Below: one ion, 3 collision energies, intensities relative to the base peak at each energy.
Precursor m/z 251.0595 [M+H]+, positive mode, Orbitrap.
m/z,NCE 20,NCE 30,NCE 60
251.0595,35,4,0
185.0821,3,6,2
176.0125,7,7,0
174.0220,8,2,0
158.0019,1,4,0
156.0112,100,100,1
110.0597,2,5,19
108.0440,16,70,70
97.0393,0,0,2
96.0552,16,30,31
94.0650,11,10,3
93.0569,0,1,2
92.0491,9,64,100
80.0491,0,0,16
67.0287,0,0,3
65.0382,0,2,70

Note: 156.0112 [C6H6NO2S+] is the top peak at low CE, replaced by 92.0491 [C6H6N+] once the energy is high.
FRAGMENTS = 156.0112 C6H6NO2S+, 96.0552 C4H6N3+, 94.0650 C6H8N+, 92.0491 C6H6N+
FORMULA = C10H10N4O2S
CLASS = Benzene and substituted derivatives / Benzenesulfonamides
SMILES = S(=O)(=O)(Nc1ncccn1)c1ccc(N)cc1
NAME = sulfadiazine
